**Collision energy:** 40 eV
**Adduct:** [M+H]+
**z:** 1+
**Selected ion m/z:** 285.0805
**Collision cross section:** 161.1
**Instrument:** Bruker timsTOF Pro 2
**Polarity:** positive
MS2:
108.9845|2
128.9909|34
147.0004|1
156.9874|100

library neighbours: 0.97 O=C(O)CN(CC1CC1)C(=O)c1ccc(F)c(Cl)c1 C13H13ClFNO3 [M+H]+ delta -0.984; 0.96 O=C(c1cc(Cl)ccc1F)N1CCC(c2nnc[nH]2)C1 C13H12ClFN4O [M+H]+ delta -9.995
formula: C13H14ClFN2O2
groups: amide, benzene ring, pyrrolidine, aryl fluoride, aryl chloride
smiles: CC1CN(C(=O)c2ccc(Cl)c(F)c2)CC1C(N)=O
